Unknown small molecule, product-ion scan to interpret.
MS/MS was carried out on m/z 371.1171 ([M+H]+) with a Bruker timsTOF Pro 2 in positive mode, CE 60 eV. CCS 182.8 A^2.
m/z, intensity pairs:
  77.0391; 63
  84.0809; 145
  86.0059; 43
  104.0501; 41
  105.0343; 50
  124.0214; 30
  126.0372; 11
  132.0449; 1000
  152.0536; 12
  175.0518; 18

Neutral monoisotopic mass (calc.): 370.1100. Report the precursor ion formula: C18H19N4O3S+. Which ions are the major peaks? 105.0343 C7H5O+; 104.0501 C7H6N+; 86.0059 C3H4NS+; 84.0809 C5H10N+; 77.0391 C6H5+. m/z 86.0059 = C3H4NS+. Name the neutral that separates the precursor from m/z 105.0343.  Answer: C11H14N4O2S. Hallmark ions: 84.0809 = tetrahydropyridinium (piperidine type), 77.0391 = phenyl. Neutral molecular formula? C18H18N4O3S. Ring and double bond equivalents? 12. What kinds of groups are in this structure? amide; benzene ring; piperidine; thiazole; pyrimidine. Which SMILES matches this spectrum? O=C(Cn1c(=O)[nH]c(=O)c2ccccc21)N1CCCCC1c1nccs1.
